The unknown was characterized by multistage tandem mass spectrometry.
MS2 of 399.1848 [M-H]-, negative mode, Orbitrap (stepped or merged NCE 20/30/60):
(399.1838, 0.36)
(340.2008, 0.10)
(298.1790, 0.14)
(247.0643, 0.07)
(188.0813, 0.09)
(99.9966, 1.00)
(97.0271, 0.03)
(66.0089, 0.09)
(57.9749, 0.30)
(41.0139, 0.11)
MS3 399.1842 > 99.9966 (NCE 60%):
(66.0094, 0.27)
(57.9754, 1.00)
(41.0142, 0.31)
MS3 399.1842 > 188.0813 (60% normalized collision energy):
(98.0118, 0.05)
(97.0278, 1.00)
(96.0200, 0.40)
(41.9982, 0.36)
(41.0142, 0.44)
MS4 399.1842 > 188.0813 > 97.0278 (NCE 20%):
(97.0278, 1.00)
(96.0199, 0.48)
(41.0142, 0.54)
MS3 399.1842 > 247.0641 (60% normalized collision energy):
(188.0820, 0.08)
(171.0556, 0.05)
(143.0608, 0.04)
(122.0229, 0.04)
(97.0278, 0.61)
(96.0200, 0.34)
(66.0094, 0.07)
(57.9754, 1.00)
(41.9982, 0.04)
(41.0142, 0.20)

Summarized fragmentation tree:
C21H27N4O2S- -(C19H25NO2)-> C2H2N3S-
Provide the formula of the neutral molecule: C21H28N4O2S. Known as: N-)(2R)-1-oxo-3-phenyl-1-(1,3,4-thiadiazol-2-ylamino)propan-2-yl(-4-propan-2-ylcyclohexane-1-carboxamide. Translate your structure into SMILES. CC(C)C1CCC(C(=O)NC(Cc2ccccc2)C(=O)Nc2nncs2)CC1.
